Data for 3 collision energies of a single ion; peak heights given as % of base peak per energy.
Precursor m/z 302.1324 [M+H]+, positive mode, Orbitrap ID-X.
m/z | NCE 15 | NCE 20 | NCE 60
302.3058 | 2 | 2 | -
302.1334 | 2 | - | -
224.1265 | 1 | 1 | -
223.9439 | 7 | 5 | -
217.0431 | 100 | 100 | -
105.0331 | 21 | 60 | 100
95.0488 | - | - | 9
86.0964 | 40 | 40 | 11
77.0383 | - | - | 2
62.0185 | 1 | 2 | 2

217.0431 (C11H9N2OS+) is most intense at low collision energy but is overtaken by 105.0331 (C7H5O+) at high collision energy.
1. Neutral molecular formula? C16H19N3OS
2. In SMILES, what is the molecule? O=C(Nc1ncc(CN2CCCCC2)s1)c1ccccc1
